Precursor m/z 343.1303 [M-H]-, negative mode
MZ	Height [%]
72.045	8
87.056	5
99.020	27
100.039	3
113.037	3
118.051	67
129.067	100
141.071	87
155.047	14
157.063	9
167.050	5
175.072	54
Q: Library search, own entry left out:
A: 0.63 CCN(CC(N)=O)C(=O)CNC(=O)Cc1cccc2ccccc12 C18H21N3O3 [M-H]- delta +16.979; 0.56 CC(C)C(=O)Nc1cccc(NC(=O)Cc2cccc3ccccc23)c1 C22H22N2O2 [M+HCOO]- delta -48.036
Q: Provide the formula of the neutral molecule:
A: C18H20N2O5
Q: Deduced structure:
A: CC(O)(CNC(=O)CNC(=O)Cc1cccc2ccccc12)C(=O)O
Q: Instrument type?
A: Bruker timsTOF Pro 2
Q: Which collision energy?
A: 40 eV
Q: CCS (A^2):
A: 180.8
